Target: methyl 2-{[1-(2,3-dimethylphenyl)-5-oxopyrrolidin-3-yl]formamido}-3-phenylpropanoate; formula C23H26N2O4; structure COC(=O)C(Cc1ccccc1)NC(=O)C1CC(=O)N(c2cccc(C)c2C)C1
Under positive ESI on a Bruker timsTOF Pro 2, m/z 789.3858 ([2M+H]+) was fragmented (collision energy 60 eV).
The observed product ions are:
> 30 %:
134.0970 [C9H12N+]
5–30 %:
395.1983 [C23H27N2O4+], 335.1764 [C21H23N2O2+], 262.1115, 202.0854 [C12H12NO2+], 188.1079 [C12H14NO+], 120.0813 [C8H10N+]
≤ 5 %:
230.0830 [C13H12NO3+]
Ion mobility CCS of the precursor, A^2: 284.4
